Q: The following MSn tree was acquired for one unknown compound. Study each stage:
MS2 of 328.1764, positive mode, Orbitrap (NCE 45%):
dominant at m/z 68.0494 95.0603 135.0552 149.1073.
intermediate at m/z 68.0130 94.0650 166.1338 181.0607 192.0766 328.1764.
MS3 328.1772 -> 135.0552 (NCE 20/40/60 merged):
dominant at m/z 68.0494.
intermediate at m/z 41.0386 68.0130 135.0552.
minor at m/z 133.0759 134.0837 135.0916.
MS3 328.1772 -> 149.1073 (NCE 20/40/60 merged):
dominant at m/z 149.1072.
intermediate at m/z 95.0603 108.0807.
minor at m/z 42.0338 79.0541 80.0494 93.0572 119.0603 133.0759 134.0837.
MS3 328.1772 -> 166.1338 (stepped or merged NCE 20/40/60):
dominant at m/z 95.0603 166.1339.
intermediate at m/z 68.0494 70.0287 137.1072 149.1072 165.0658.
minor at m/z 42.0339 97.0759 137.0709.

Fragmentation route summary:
C17H22N5O2+ -(C10H15N3O)-> C7H7N2O+
C17H22N5O2+ -(C8H9N3O2)-> C9H13N2+
C17H22N5O2+ -(C8H6N2O2)-> C9H16N3+
ADDUCT	[M+H]+
FORMULA	C17H21N5O2
SMILES	Cn1cc(CC2CCN(C(=O)c3cc(=O)[nH]c(C4CC4)n3)C2)cn1
